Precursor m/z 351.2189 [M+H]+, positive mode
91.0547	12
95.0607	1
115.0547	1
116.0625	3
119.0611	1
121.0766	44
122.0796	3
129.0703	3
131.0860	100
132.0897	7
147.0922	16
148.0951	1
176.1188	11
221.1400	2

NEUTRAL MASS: 350.2107
CANDIDATE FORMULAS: C21H26N4O (+2.7 ppm), C17H34O5S (-3.1 ppm), C13H27F5N4O (+3.2 ppm), C16H32FN2O3P (-5.2 ppm), C14H31N4O4P (+9.5 ppm); 26 CHNOPSFCl formulas within 10 ppm
FORMULA: C21H26N4O
DIAGNOSTIC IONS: 91.0547 = benzyl/tropylium
GROUPS: amide; tertiary amine; benzene ring; pyridine; piperazine
SMILES: c1(N2CCN(CC(=O)NC3CCCc4ccccc43)CC2)ccccn1
INSTRUMENT: Bruker timsTOF Pro 2
COLLISION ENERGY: 40 eV
CCS: 190.7
